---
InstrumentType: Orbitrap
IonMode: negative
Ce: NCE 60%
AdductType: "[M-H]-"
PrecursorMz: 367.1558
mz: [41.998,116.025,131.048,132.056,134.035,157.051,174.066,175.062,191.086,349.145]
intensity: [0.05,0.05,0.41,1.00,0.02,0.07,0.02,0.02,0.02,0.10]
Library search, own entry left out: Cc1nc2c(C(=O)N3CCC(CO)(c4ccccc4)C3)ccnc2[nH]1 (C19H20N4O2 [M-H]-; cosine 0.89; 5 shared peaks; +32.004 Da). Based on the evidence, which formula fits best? C23H20N4O. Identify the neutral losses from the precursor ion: H2O (water) to 349.145. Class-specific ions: 41.998 = cyanate. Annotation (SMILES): Cc1nc2nccc(C(=O)N3CCc4ccccc4C3c3ccccc3)c2[nH]1.
